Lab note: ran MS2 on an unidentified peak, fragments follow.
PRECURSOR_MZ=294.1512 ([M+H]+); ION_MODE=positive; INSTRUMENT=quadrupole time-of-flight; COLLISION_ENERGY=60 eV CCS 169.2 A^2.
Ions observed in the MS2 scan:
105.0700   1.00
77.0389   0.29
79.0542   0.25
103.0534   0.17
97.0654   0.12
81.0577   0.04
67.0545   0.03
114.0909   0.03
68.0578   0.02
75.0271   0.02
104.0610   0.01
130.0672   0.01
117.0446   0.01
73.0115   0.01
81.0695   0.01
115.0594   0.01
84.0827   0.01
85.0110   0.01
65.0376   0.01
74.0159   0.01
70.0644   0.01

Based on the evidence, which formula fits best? C16H23NO2S. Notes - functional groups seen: amide, thioether, benzene ring. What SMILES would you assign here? CSC1(CNC(=O)Cc2cccc(C)c2)CCOCC1. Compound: 2-(3-methylphenyl)-N-{[4-(methylsulfanyl)oxan-4-yl]methyl}acetamide.
